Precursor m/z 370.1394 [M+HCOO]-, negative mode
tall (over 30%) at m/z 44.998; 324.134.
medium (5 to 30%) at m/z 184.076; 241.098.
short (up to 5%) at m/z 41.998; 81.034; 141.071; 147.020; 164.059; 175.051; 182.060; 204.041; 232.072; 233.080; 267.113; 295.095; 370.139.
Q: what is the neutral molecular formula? C18H19N3O3. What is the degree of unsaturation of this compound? 11. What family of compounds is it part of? Organoheterocyclic compounds > Pyridines and derivatives > Pyridinecarboxylic acids and derivatives. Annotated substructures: amide, benzene ring, pyridine. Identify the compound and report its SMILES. CNC(=O)c1cc(C(=O)NC2CC2)cn(Cc2ccccc2)c1=O. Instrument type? Orbitrap ID-X. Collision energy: NCE 15/20/60 merged.
